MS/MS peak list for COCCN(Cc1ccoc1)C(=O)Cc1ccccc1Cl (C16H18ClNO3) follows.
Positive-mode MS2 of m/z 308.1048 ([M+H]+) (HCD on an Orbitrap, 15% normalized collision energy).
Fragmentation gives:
strong (>30%): 81.0331 [C5H5O+]
medium (5-30%): 196.0520 [C10H11ClNO+] 308.1041 [C16H19ClNO3+] 276.0786 [C15H15ClNO2+]
weak (<5%): 88.0752 [C4H10NO+] 156.1015 [C8H14NO2+] 226.0627 [C11H13ClNO2+] 74.0597 [C3H8NO+]
